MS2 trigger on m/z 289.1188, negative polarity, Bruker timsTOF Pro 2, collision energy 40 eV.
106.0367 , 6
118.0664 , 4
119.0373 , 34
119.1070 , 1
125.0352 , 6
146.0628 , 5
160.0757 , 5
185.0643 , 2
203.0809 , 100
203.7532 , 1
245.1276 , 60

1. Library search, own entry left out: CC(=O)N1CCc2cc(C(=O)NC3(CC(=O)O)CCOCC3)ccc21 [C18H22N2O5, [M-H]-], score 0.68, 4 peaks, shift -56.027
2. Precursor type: [M-H]-
3. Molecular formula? C15H18N2O4
4. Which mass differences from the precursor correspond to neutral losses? CO2 (carbon dioxide) to 245.1276
5. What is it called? 4-{[2-oxo-1-(propan-2-yl)pyrrolidin-3-yl]carbamoyl}benzoic acid
6. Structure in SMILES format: CC(C)N1CCC(NC(=O)c2ccc(C(=O)O)cc2)C1=O
